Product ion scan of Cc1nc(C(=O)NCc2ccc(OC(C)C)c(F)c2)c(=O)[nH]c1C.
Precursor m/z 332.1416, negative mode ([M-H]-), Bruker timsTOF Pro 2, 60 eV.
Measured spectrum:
111.025   8; 117.021   3; 118.029   4; 123.056   4; 136.020   5; 138.036   100
